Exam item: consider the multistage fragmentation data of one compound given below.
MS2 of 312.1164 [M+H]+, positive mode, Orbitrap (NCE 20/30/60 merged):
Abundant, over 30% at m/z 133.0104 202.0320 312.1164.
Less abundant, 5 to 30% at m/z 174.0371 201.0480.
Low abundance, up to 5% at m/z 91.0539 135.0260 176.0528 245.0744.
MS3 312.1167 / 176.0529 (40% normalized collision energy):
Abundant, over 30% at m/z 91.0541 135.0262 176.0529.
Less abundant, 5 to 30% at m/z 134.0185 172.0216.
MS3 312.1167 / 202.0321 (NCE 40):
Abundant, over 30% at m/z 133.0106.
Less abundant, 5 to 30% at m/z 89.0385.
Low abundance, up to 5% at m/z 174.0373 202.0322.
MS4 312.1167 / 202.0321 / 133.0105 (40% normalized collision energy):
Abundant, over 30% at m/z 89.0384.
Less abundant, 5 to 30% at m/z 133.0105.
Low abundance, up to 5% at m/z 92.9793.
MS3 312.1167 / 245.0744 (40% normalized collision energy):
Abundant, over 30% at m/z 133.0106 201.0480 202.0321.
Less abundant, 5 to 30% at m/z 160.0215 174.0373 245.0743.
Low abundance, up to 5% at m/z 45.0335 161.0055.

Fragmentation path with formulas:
C17H18N3OS+, minus C7H8N2O gives C10H10NS+
C17H18N3OS+, minus C6H10N2 gives C11H8NOS+
C17H18N3OS+, minus C4H5N gives C13H13N2OS+
- So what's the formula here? C17H17N3OS
- Write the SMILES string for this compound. n1(CCNC(=O)c2sc(C)nc2-c2ccccc2)cccc1
